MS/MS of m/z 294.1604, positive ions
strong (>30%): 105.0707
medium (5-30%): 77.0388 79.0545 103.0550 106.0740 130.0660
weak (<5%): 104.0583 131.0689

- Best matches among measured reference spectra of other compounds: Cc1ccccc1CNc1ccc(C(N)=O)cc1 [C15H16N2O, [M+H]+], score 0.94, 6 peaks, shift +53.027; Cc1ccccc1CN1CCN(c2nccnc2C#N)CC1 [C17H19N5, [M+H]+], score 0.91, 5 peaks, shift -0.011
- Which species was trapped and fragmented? [M+H]+
- Best-fit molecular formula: C18H19N3O
- Peak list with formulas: 130.0660 C9H8N+, 105.0707 C8H9+, 103.0550 C8H7+
- Functional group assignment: nitrile, urea, benzene ring
- SMILES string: C(C)(NC(=O)NC(C)c1ccccc1)c1ccc(C#N)cc1
- Instrument: Bruker timsTOF Pro 2
- Collision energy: 40 eV
- Collision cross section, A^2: 173.1
